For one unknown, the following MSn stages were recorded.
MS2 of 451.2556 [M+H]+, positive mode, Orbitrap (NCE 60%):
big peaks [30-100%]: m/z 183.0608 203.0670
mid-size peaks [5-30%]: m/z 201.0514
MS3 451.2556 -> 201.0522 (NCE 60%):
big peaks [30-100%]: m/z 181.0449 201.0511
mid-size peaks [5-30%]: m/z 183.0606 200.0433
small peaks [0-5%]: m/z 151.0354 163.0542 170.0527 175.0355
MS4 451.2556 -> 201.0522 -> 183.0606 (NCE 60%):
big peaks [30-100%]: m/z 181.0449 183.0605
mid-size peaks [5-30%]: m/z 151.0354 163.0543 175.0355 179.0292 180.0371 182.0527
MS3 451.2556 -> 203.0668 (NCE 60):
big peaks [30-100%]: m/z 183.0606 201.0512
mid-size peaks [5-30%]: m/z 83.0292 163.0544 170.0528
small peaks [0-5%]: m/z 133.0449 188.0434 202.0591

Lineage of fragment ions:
C28H33F2N2O+ -(C15H26N2O)-> C13H7F2+
C28H33F2N2O+ -(C15H24N2O)-> C13H9F2+
What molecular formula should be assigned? C28H32F2N2O. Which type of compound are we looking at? Benzene and substituted derivatives / Diphenylmethanes. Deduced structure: c1ccccc1CCCN1CCN(CCOC(c2ccc(F)cc2)c2ccc(F)cc2)CC1. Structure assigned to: Vanoxerine.
